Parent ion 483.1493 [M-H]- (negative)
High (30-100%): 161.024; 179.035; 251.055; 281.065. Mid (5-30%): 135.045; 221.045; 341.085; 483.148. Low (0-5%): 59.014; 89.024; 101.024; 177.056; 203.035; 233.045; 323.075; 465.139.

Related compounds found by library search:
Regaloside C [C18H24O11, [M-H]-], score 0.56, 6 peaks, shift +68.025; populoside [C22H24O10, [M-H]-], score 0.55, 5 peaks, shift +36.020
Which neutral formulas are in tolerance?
C15H31ClF2N4O7S (-0.9 ppm), C23H27ClF2N2O5 (-2.2 ppm), C22H28O12 (-3.1 ppm), C17H30F5N2O4PS (-3.8 ppm), C25H29N2O4PS (-4.1 ppm); 184 CHNOPSFCl formulas within 5 ppm
Which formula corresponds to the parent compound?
C22H28O12
Which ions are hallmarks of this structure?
179.035 = caffeate
Groups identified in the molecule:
ester; lactone; phenol; alcohol; glycoside; benzene ring
Give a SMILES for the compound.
CC(COC1OC(COC(=O)C=Cc2ccc(O)c(O)c2)C(O)C(O)C1O)C1(O)COC(=O)C1
MS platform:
Orbitrap ID-X
CE:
NCE 30%
